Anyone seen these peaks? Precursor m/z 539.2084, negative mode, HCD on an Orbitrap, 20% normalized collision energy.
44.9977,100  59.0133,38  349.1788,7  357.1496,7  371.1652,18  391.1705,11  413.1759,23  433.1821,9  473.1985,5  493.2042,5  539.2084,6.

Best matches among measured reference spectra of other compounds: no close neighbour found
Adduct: [M+HCOO]-
Neutral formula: C26H32F2O7
Precursor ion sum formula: C27H33F2O9-
Determine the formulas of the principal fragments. 493.2042 C26H31F2O7-, 473.1985 C26H30FO7-, 59.0133 C2H3O2-, 44.9977 CHO2-
In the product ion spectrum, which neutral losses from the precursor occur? CH2O2 (formic acid from the adduct) to 493.2042
Resolved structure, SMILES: CC(=O)OCC(=O)C1(OC(C)=O)C(C)CC2C3CC(F)C4=CC(=O)C=CC4(C)C3(F)C(O)CC21C
Which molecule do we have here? Diflorasone diacetate
